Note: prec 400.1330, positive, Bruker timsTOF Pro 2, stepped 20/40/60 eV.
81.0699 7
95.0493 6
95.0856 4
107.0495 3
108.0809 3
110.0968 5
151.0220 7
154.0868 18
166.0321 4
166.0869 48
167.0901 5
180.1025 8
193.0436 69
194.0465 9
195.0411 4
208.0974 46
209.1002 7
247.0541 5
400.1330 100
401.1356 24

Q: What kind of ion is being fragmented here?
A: [M+H]+
Q: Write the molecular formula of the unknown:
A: C20H21N3O4S
Q: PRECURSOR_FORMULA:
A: C20H22N3O4S+
Q: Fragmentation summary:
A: 208.0974 C11H14NO3+, 193.0436 C9H9N2OS+, 180.1025 C10H14NO2+, 166.0869 C9H12NO2+, 154.0868 C8H12NO2+
Q: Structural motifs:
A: amide; imide; phenol; benzene ring; thiazole
Q: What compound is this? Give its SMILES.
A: C1(=O)C2CCCCC2C(=O)N1CCC(=O)Nc1nc(-c2ccc(O)cc2)cs1
Q: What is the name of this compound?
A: 3-(1,3-dioxo-octahydro-1H-isoindol-2-yl)-N-[4-(4-hydroxyphenyl)-1,3-thiazol-2-yl]propanamide
